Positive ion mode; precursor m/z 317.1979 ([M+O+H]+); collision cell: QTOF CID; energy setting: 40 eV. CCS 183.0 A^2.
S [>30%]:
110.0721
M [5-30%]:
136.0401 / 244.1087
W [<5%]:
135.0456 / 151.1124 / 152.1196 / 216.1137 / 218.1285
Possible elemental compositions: C14H25FN4O2 (-1.5 ppm), C17H24N4O (+2.3 ppm), C14H28N4OS (-8.9 ppm); 11 CHNOPSFCl formulas within 10 ppm
What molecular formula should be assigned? C17H24N4O
Which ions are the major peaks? 110.0721 C5H8N3+
Report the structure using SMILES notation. CC(C)(CN1CCC(O)(Cn2ccnn2)C1)c1ccccc1
Can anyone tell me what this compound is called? 1-(2-methyl-2-phenylpropyl)-3-[(1H-1,2,3-triazol-1-yl)methyl]pyrrolidin-3-ol
